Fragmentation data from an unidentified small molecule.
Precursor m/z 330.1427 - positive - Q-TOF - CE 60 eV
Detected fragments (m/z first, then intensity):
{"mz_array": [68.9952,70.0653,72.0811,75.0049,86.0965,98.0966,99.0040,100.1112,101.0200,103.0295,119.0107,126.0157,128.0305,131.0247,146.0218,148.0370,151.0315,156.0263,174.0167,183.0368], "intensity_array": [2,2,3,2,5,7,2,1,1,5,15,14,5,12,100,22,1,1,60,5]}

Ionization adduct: [M+H]+
What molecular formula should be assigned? C15H18F3N3O2
Functional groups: amide; lactam; pyridine; trifluoromethyl
What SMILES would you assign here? CCCN1CCCN(C(=O)c2ccncc2C(F)(F)F)CC1=O
